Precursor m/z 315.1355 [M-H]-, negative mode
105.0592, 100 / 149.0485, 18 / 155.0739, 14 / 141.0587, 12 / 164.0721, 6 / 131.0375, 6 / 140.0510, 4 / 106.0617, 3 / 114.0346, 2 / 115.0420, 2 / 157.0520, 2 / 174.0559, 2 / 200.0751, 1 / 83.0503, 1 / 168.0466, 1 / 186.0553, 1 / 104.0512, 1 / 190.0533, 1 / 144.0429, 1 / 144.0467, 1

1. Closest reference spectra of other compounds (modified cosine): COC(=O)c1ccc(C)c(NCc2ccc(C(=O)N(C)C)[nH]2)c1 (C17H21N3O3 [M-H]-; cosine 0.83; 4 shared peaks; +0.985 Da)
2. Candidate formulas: C17H20N2O4 (+1.5 ppm), C20H19F3 (-3.5 ppm), C13H24F3O3P (+4.0 ppm), C18H21FN2S (+5.8 ppm), C14H24N2O4S (-9.2 ppm); 47 CHNOPSFCl formulas within 10 ppm
3. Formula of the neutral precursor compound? C17H20N2O4
4. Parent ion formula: C17H19N2O4-
5. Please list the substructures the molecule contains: ester, amide, lactam, methoxy, benzene ring
6. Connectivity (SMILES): COC(=O)c1ccc(C)c(NC(=O)C2CC(=O)N(C3CC3)C2)c1
7. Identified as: methyl 3-(1-cyclopropyl-5-oxopyrrolidine-3-amido)-4-methylbenzoate
8. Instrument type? Bruker timsTOF Pro 2
9. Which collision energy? 60 eV
10. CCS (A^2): 183.4
